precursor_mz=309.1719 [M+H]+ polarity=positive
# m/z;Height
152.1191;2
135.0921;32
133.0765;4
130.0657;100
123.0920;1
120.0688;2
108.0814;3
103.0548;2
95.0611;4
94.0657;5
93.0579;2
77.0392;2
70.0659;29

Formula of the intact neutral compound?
C18H20N4O
MS2 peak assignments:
135.0921 C8H11N2+, 130.0657 C9H8N+, 95.0611 C5H7N2+, 94.0657 C6H8N+, 70.0659 C4H8N+
Which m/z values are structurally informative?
130.0657 = indolylmethyl (quinolinium); 70.0659 = pyrrolinium (proline/pyrrolidine immonium)
What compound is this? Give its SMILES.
Cn1cc(C2CCCN2C(=O)Cc2c[nH]c3ccccc23)cn1
MS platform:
Bruker timsTOF Pro 2
Collision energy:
40 eV
CCS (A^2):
175.8
